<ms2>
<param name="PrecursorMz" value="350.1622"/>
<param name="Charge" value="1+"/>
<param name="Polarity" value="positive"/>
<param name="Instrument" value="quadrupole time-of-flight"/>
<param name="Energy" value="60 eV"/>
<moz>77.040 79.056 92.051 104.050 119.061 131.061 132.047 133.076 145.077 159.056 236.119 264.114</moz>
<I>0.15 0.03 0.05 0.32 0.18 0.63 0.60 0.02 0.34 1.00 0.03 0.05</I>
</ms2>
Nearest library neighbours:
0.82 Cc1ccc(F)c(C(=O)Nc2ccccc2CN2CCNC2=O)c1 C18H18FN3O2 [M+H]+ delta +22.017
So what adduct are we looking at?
[M+H]+
So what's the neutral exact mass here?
349.1539
Suggest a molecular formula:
C19H19N5O2
Diagnostic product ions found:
77.040 = phenyl
DBE:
13
Annotated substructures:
amide, urea, benzene ring, pyridine, imidazole
Structure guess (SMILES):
c1(NC(=O)c2cn3ccc(C)cc3n2)ccccc1CN1CCNC1=O
